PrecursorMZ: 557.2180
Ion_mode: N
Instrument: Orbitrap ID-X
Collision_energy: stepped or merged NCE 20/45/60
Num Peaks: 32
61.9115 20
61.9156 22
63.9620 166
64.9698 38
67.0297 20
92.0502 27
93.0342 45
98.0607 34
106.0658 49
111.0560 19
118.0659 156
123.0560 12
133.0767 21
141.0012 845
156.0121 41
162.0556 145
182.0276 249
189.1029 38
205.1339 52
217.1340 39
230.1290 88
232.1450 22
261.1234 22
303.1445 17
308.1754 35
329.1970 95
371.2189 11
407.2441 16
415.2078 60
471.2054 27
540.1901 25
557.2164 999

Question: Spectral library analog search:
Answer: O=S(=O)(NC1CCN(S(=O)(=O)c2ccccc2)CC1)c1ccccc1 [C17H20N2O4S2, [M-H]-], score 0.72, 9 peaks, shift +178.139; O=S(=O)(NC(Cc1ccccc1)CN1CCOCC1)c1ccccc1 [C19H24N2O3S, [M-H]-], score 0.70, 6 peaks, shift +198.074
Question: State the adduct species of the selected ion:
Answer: [M-H]-
Question: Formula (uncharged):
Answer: C26H34N6O6S
Question: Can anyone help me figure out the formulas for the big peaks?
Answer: 182.0276 C8H8NO2S-; 141.0012 C6H5O2S-; 63.9620 O2S-
Question: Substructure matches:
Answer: carboxylic acid; amide; sulfonamide; guanidine; benzene ring; pyrrolidine
Question: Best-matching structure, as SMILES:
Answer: NC(N)=NCCCCC(=O)Nc1ccc(CC(NC(=O)C2CCCN2S(=O)(=O)c2ccccc2)C(=O)O)cc1
